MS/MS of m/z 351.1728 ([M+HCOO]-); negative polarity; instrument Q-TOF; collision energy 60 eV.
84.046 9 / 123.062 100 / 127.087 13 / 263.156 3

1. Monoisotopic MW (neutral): 306.1744
2. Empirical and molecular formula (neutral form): C17H23FN2O2
3. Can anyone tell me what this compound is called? 1-acetyl-N-[2-(4-fluoro-2-methylphenyl)ethyl]-3-methylpyrrolidine-3-carboxamide
4. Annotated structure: CC(=O)N1CCC(C)(C(=O)NCCc2ccc(F)cc2C)C1
